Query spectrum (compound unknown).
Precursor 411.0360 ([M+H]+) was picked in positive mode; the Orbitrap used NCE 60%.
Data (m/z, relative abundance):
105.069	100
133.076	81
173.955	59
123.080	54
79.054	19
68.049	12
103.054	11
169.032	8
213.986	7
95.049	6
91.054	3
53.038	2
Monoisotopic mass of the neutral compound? 410.0300. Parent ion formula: C17H20BrN2O3S+. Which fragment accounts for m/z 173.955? C5H5BrNO+. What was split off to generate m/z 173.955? C12H15NO2S. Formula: C17H19BrN2O3S. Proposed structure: Cc1ccc(S(=O)(=O)N2CCC(Oc3ncccc3Br)C2)cc1C.
